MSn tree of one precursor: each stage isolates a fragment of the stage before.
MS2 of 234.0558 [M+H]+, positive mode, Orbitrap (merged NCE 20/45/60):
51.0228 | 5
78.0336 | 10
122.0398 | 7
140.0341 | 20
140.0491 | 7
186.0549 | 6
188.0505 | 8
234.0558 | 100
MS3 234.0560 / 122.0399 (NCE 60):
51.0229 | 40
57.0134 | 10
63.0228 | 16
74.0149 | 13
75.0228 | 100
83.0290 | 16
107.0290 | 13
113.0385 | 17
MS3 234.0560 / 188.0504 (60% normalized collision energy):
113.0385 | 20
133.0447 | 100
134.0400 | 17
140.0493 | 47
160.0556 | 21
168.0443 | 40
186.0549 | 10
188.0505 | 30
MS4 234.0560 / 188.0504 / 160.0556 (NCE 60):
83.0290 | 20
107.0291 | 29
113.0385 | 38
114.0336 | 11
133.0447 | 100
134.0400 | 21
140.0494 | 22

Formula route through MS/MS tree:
C12H9FNO3+, minus CH2O2 gives C11H7FNO+, minus CO gives C10H7FN+
Elemental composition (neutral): C12H8FNO3. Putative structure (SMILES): O=C(O)c1ccc(=O)n(-c2ccccc2F)c1.
